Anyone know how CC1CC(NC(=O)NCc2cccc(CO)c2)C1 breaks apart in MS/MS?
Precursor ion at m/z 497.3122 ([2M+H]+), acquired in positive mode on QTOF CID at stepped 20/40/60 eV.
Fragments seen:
84.0808 (1000) C5H10N+, 91.0550 (74) C7H7+, 116.0598 (80), 118.0643 (45) C8H8N+, 120.0835 (203), 120.0924 (137), 121.0663 (100) C8H9O+, 121.0766 (56) C7H9N2+, 163.0874 (168) C9H11N2O+, 231.1480 (889), 249.1581 (760)
CCS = 224.8
